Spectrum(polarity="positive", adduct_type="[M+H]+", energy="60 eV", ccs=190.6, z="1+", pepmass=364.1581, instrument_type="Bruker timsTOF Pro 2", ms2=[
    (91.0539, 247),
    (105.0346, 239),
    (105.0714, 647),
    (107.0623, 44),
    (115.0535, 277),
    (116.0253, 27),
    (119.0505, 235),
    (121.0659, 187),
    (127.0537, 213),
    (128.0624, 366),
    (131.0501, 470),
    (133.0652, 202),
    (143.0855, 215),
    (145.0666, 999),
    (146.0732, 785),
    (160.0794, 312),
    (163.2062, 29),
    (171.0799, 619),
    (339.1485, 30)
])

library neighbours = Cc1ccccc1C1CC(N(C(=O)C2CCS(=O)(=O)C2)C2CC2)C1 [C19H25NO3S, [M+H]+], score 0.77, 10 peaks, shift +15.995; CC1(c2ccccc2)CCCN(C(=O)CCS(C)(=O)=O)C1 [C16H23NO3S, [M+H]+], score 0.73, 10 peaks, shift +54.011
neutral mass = 363.1504
candidate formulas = C19H25NO4S (+1.1 ppm), C22H22ClN3 (+1.6 ppm), C16H26FNO5S (-2.1 ppm), C14H23F2N5O2S (-8.9 ppm); 70 CHNOPSFCl formulas within 10 ppm
formula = C19H25NO4S
fragments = 171.0799 C12H11O+; 160.0794 C7H14NOS+; 146.0732 C10H10O+; 131.0501 C9H7O+; 128.0624 C10H8+; 115.0535 C9H7+; 105.0714 C8H9+; 91.0539 C7H7+
diagnostic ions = 91.0539 = benzyl/tropylium
groups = amide, sulfone, benzene ring
smiles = C=CCN(C(=O)C1CC(C)(C)Oc2ccccc21)C1CCS(=O)(=O)C1
